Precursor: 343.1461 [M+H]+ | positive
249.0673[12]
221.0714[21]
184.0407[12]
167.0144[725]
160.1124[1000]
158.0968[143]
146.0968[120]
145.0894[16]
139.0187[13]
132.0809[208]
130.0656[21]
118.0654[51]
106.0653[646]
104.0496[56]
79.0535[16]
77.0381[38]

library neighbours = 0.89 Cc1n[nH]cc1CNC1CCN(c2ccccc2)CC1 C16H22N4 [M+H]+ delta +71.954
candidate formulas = C19H19FN2O3 (+2.5 ppm), C15H25ClF2O4 (-6.2 ppm), C9H20ClF5N6 (+8.8 ppm); 65 CHNOPSFCl formulas within 10 ppm
formula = C19H19FN2O3
diagnostic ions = 77.0381 = phenyl
smiles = O=C(O)c1ccc(C(=O)NCC2CCCN2c2ccccc2)c(F)c1
instrument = Bruker timsTOF Pro 2
collision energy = 40 eV
ccs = 182.2
